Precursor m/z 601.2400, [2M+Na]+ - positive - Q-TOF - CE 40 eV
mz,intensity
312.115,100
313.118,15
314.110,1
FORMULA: C15H19N3OS
FRAGMENTS: 312.115 C15H19N3NaOS+
